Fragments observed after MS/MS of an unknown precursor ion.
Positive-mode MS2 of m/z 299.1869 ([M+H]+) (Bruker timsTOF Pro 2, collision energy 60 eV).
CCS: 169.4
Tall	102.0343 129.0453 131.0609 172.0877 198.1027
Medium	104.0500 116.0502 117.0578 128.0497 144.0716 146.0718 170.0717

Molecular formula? C17H22N4O. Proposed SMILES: c1ccc2c(N3CCN(CC4CCOC4)CC3)nncc2c1.
